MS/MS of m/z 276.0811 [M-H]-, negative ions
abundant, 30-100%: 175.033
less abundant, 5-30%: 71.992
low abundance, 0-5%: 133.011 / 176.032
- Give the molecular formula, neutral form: C13H15N3O2S
- Interpreted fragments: 175.033 C9H7N2S-
- Putative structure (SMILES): CC(CO)NC(=O)Nc1ncc(-c2ccccc2)s1
- Which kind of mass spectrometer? Bruker timsTOF Pro 2
- CE: 40 eV
- Collision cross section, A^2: 167.8
